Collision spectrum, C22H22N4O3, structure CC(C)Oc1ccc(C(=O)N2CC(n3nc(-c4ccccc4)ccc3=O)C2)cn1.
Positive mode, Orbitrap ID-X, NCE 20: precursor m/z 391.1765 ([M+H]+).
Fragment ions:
122.024,21 149.023,20 164.071,24 173.071,63 177.066,282 211.087,54 219.113,35 228.113,77 229.097,247 349.130,999 391.176,181.
